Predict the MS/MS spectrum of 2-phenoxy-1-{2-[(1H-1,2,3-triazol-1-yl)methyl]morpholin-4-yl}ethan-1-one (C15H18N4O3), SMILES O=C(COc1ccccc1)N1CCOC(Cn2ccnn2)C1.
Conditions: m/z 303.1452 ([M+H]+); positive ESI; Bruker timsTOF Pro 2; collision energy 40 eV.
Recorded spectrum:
77.039 (999)
79.055 (262)
86.060 (126)
98.060 (95)
99.068 (88)
105.071 (149)
107.050 (630)
112.077 (147)
CCS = 162.8
